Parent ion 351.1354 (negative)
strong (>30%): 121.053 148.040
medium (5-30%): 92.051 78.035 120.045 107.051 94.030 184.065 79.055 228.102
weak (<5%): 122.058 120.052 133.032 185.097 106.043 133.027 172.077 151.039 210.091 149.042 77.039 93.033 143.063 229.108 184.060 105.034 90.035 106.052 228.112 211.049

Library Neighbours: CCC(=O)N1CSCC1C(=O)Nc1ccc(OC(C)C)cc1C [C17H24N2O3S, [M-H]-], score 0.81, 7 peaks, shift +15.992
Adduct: [M-H]-
Candidate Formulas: C20H20N2O4 (+1.0 ppm), C18H25O5P (-3.6 ppm), C12H25Cl2F3N4 (+5.2 ppm), C13H22F6N2S (+5.4 ppm); 76 CHNOPSFCl formulas within 10 ppm
Formula: C20H20N2O4
Precursor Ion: C20H19N2O4-
Fragments: 184.065 C11H8N2O-; 148.040 C8H6NO2-; 121.053 C7H7NO-; 120.045 C7H6NO-; 107.051 C7H7O-; 94.030 C5H4NO-; 92.051 C6H6N-; 78.035 C5H4N-
Smiles: c1cncc(Oc2ccc(NC(=O)C3CC=CCC3C(=O)O)cc2C)c1
Instrument: Bruker timsTOF Pro 2
Collision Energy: 60 eV
Ccs: 193.6
